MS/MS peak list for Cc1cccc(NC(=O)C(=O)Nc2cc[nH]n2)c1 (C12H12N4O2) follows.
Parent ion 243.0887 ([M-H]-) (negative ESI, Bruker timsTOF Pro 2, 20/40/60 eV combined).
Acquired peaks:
82.041:100 <C3H4N3->,
106.066:83 <C7H8N->,
108.020:59 <C4H2N3O->,
243.090:35 <C12H11N4O2->,
172.087:11
